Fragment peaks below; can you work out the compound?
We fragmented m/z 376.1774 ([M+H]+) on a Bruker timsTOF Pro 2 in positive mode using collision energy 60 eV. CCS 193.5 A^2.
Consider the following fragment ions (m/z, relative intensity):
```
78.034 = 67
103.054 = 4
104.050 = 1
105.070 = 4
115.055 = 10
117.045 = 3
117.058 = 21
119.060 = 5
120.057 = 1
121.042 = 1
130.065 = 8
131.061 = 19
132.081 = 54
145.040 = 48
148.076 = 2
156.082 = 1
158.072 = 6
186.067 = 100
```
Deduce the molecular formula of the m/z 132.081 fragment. C9H10N+
Neutral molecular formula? C21H21N5O2
Which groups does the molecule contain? amide; benzene ring; pyridine; pyrazole
Proposed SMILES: CC(=O)Nc1cccc2c1CCN(C(=O)c1cnn(-c3ccccn3)c1C)C2
